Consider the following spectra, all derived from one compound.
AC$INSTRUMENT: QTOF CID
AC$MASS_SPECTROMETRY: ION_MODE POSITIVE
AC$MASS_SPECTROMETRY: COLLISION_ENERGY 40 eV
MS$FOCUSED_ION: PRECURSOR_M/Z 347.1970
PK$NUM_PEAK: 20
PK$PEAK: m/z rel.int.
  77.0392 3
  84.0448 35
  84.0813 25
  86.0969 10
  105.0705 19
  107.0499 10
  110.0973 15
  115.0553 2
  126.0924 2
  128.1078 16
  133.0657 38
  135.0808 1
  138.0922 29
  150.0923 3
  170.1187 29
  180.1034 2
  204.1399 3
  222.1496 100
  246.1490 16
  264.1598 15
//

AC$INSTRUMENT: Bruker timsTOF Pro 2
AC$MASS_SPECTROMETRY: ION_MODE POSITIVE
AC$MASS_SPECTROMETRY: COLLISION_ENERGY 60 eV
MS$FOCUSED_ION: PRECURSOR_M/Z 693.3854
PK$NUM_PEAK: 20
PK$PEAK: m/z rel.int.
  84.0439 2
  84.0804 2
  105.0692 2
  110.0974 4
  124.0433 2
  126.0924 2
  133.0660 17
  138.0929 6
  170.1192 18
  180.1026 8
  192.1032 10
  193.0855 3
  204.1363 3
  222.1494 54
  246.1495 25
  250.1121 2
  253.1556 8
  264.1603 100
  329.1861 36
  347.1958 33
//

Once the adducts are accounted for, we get 346.1897 from 347.1970 as [M+H]+; 346.1891 from 693.3854 as [2M+H]+.
1. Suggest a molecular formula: C19H26N2O4
2. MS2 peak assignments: from the [2M+H]+ precursor, 347.1958 C19H27N2O4+, 329.1861 C19H25N2O3+, 264.1603 C15H22NO3+, 246.1495 C15H20NO2+, 222.1494 C13H20NO2+
3. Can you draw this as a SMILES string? c1cccc(OCC2CN(C(=O)CC3CCC(=O)N3)CC(C)(C)O2)c1
